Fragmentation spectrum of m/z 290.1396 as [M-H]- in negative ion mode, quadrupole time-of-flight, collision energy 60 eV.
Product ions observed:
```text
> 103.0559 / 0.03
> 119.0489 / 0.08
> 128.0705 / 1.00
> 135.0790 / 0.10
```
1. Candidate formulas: C14H23F2NOS (+0.1 ppm), C16H21NO4 (-0.6 ppm), C11H21F4NO3 (+3.8 ppm), C17H22FNS (+4.0 ppm), C17H17N5 (-5.2 ppm); 16 CHNOPSFCl formulas within 10 ppm
2. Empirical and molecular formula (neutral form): C16H21NO4
3. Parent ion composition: C16H20NO4-
4. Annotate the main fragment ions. 135.0790 C9H11O-; 128.0705 C6H10NO2-; 119.0489 C8H7O-; 103.0559 C8H7-
5. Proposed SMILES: COCc1cccc(CC(=O)N2CCCC2CC(=O)O)c1
